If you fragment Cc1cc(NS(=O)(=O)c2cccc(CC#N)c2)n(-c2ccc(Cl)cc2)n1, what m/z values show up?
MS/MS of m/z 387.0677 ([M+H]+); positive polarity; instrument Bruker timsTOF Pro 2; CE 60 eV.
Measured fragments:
strong (> 30 %) | 179.0378	206.0490 [C10H9ClN3+]	126.0112	165.0226	155.0614
medium (5–30 %) | 145.0767	99.0001	131.0615	189.0219 [C10H6ClN2+]	118.0656 [C8H8N+]	164.0269	138.0112	153.0232	172.0872 [C10H10N3+]	132.0685	125.0032	152.0268	190.0291
weak (≤ 5 %) | 171.0798	170.0721 [C10H8N3+]
CCS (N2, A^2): 183.5
